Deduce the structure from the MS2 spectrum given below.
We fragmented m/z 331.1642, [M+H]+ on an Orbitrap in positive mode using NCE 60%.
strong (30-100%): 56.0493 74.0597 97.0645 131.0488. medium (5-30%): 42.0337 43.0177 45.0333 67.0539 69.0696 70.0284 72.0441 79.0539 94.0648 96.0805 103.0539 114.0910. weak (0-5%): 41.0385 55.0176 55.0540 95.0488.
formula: C18H22N2O4
smiles: O=C(NCc1coc2ccccc12)N1CCOC2(CCCOC2)C1
name: N-[(1-benzofuran-3-yl)methyl]-1,8-dioxa-4-azaspiro[5.5]undecane-4-carboxamide
